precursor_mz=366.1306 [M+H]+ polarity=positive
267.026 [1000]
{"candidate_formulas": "C10H25Cl2N5O5 (+0.1 ppm), C11H22F3N3O5S (+0.3 ppm), C17H23N3O2S2 (+0.4 ppm), C16H23Cl2F2N3 (-1.1 ppm), C13H24Cl2F3N3O (-4.2 ppm); 52 CHNOPSFCl formulas within 5 ppm", "formula": "C17H23N3O2S2", "precursor_ion": "C17H24N3O2S2+", "fragments": "267.026 C11H11N2O2S2+", "groups": "amide, thioether, thiophene, pyrimidine", "smiles": "Cc1sc2nc(SCC(=O)N3CCCCCC3)n(C)c(=O)c2c1C", "instrument": "Orbitrap ID-X", "collision_energy": "NCE 20%"}
